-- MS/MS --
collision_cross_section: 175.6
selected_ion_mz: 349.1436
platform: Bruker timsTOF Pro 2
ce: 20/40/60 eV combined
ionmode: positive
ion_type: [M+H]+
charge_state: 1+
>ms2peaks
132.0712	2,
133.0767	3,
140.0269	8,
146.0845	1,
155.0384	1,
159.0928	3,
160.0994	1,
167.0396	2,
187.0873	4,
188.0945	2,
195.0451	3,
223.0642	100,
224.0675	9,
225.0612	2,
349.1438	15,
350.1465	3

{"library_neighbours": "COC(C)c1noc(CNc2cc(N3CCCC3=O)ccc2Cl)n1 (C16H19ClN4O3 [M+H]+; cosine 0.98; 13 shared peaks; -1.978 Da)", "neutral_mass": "348.1353", "formula": "C17H21ClN4O2", "smiles": "CC(C)(C)c1noc(CNc2cc(N3CCCC3=O)ccc2Cl)n1"}
